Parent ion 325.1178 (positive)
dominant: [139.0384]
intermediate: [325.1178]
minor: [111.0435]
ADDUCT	[M+H]+
FORMULA	C18H16N2O4
FRAGMENTS	139.0384 C7H7O3+
SMILES	COC(=O)c1ccc(Cn2cnc(-c3ccc(C)cc3)cc2=O)o1
INSTRUMENT	Orbitrap ID-X
COLLISION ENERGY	NCE 20
